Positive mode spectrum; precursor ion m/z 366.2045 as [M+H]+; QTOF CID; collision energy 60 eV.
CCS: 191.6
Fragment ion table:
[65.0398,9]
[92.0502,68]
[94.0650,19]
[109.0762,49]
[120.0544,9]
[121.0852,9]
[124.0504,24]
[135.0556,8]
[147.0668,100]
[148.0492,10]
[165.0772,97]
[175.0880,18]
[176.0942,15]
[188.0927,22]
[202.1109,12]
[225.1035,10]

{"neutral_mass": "365.1964", "precursor_ion": "C19H24N7O+", "formula": "C19H23N7O", "smiles": "Cc1cccc(NC(=O)C2CCCN(c3nc(C)nc4c3cnn4C)C2)n1"}
